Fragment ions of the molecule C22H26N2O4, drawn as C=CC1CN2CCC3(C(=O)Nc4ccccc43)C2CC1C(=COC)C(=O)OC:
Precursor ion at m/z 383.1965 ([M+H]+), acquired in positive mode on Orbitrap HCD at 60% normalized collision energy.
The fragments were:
-----
[160.076, 100%] C10H10NO+
[132.081, 27%] C9H10N+
[108.081, 21%] C7H10N+
[56.049, 15%] C3H6N+
[70.065, 11%] C4H8N+
[142.065, 11%] C10H8N+
[132.044, 10%] C8H6NO+
[144.081, 7%] C10H10N+
-----
